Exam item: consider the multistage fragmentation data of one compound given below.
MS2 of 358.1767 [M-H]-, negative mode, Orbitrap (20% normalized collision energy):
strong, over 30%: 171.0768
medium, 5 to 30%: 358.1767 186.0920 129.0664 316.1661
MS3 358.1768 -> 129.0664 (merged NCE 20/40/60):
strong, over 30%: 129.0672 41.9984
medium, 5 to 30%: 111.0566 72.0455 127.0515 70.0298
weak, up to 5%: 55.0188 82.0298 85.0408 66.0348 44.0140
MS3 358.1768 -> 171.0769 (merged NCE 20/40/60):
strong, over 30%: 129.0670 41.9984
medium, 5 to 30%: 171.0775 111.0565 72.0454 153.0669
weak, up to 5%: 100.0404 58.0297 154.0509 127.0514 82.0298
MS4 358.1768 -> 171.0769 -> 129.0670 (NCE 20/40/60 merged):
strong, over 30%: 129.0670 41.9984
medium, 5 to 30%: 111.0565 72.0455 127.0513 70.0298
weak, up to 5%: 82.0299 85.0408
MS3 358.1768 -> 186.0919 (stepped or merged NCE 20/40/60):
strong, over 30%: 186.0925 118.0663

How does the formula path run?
C19H24N3O4- -(C14H15NO2)-> C5H9N2O2-
C19H24N3O4- -(C12H13NO)-> C7H11N2O3- -(C2H2O)-> C5H9N2O2-
C19H24N3O4- -(C7H12N2O3)-> C12H12NO-
1. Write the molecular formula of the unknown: C19H25N3O4
2. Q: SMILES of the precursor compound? CC(=O)N1CC(O)CC1C(=O)NC(C)c1ccc(NC(=O)C2CC2)cc1
